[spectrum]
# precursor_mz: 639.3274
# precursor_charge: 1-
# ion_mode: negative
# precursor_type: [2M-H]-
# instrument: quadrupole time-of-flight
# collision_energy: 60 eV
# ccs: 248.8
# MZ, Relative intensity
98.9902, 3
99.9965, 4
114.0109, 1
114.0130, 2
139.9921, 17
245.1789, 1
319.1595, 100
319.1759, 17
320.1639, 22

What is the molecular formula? C16H24N4OS. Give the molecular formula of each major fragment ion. 319.1595 C16H23N4OS-, 139.9921 C4H2N3OS-, 99.9965 C2H2N3S-, 98.9902 C4H3OS-. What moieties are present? amide; thioether. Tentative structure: CC(NC(=O)CSc1nnc[nH]1)C12CC3CC(CC(C3)C1)C2.
